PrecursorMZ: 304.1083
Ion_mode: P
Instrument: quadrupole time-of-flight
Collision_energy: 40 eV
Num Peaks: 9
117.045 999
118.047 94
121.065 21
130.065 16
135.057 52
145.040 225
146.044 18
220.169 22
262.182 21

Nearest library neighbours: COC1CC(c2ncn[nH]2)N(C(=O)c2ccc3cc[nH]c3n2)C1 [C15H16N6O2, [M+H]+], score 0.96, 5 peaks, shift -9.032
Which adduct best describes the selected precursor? [M+H-NH3]+
Formula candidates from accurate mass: C10H18ClFN8O (-0.1 ppm), C18H16N4O2 (+0.8 ppm), C11H16N10S (-1.4 ppm), C12H23F3O4S (+2.1 ppm), C12H18F2N4O4 (-6.4 ppm); 51 CHNOPSFCl formulas within 10 ppm
Candidate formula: C18H16N4O2
Give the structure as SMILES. NC(=O)C1Cc2ccccc2CN1C(=O)c1ccc2cc[nH]c2n1
Which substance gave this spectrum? (3S)-2-{1H-pyrrolo[2,3-b]pyridine-6-carbonyl}-1,2,3,4-tetrahydroisoquinoline-3-carboxamide
